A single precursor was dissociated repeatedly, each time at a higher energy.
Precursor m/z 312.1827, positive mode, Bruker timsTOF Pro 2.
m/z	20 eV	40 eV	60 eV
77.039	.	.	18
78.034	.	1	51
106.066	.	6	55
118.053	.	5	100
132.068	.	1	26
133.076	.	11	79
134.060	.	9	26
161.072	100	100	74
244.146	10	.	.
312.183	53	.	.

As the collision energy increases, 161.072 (C9H9N2O+) gives way to 118.053 (C7H6N2+) as the dominant ion.
adduct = [M+H]+
formula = C17H21N5O
smiles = O=C(c1ccc(NC2CC2)nc1)N1CCC(n2ccnc2)CC1
